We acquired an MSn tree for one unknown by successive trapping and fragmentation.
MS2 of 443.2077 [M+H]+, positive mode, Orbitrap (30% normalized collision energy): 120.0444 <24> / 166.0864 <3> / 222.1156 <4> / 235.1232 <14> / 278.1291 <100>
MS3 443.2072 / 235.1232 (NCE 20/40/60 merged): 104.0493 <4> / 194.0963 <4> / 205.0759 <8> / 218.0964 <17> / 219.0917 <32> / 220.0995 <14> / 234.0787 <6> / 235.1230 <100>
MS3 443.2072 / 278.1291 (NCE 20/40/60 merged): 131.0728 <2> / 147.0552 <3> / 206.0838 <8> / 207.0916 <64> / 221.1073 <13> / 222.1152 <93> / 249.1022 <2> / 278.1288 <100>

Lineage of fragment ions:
C26H27N4O3+, minus C10H12N2O3 gives C16H15N2+
C26H27N4O3+, minus C9H11NO2 gives C17H16N3O+
Formula	C26H26N4O3
Smiles	CCOC(=O)c1ccccc1NC(=O)NCC(c1cccnc1)c1cn(C)c2ccccc12
Name	ETHYL 2-({[2-(1-METHYL-1H-INDOL-3-YL)-2-(PYRIDIN-3-YL)ETHYL]CARBAMOYL}AMINO)BENZOATE
